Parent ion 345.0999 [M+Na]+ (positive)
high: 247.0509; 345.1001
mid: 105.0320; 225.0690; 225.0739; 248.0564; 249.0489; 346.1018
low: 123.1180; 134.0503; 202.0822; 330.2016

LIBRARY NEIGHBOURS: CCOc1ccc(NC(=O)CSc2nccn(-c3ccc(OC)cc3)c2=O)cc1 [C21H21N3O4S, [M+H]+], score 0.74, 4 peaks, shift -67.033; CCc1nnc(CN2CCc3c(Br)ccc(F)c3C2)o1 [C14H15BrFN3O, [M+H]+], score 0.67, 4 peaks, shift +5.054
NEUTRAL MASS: 322.1100
FORMULA: C14H18N4O3S
PRECURSOR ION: C14H18N4NaO3S+
SMILES: CCc1noc(CN2CCCc3ccc(S(N)(=O)=O)cc32)n1
NAME: 1-[(3-ethyl-1,2,4-oxadiazol-5-yl)methyl]-1,2,3,4-tetrahydroquinoline-7-sulfonamide
INSTRUMENT: Bruker timsTOF Pro 2
COLLISION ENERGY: 20 eV
CCS: 176.2
